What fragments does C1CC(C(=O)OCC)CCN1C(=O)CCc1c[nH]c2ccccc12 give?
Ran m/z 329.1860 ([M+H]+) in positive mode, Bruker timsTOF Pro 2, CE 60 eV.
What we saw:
tall | 130.066
medium | 77.039; 84.081; 103.055; 112.077
short | 94.066; 128.050
